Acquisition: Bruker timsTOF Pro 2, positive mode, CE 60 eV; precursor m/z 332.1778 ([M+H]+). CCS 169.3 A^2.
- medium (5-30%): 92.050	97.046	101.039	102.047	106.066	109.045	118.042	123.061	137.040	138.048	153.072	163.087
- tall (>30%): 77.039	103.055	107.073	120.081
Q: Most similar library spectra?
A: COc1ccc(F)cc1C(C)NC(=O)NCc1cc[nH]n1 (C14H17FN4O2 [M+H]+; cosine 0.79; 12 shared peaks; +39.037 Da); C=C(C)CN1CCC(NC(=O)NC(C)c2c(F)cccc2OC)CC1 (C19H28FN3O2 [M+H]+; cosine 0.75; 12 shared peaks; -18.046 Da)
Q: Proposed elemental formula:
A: C18H22FN3O2
Q: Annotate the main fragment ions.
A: 120.081 C8H10N+, 107.073 C7H9N+, 103.055 C8H7+
Q: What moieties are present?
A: methoxy; urea; benzene ring; pyridine; aryl fluoride
Q: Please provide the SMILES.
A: COc1cccc(F)c1C(C)NC(=O)NCCc1ccc(C)nc1
